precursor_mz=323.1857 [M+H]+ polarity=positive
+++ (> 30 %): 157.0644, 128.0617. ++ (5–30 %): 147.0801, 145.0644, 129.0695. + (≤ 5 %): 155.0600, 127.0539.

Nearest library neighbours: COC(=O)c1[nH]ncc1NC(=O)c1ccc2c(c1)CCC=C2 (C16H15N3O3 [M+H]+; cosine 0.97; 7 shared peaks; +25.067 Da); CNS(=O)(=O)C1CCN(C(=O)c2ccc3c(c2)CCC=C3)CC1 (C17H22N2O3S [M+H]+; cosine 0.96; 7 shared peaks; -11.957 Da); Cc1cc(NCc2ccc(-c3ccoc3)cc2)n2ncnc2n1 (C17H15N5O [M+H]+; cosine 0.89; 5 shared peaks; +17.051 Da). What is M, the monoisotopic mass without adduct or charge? 322.1794. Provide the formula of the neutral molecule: C19H22N4O. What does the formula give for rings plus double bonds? 11. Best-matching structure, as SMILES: Cn1cnnc1C1CCN(C(=O)c2ccc3c(c2)CCC=C3)CC1. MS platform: Orbitrap ID-X. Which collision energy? NCE 60%.
